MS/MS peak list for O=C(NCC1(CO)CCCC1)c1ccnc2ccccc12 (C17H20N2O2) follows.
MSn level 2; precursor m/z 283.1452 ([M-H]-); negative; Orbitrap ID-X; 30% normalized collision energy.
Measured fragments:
m/z|Height|label
97.065|100|C6H9O-
283.145|62|C17H19N2O2-
154.087|43|C8H12NO2-
128.050|42|C9H6N-
41.998|12|CNO-
281.129|9|
44.014|4|CH2NO-
172.040|2|
